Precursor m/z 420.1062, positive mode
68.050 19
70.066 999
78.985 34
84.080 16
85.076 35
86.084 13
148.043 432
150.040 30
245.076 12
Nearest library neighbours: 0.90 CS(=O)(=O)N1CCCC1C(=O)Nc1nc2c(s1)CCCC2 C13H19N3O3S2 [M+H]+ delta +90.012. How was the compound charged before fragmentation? [M+H]+. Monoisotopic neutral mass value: 419.0985. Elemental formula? C16H22FN3O5S2. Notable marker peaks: 70.066 = pyrrolinium (proline/pyrrolidine immonium). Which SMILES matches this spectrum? c1(S(=O)(=O)N2CCN(C(=O)C3CCCN3S(C)(=O)=O)CC2)ccccc1F. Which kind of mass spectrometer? Bruker timsTOF Pro 2. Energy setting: 60 eV. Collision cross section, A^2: 191.5.
